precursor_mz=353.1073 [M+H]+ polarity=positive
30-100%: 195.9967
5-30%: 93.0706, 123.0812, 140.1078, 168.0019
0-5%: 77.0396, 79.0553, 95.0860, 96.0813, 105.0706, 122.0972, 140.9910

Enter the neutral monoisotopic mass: 352.0990
Which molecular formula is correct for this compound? C17H18ClFN2O3
The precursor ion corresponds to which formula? C17H19ClFN2O3+
Best-matching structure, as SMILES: C1COCCC12C(O)CC2NC(=O)c1[nH]c2ccc(F)cc2c1Cl
Identify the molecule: 3-chloro-5-fluoro-N-[(1R,3R)-3-hydroxy-7-oxaspiro[3.5]nonan-1-yl]-1H-indole-2-carboxamide
Which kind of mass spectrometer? Bruker timsTOF Pro 2
Collision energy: 40 eV
CCS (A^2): 178.2
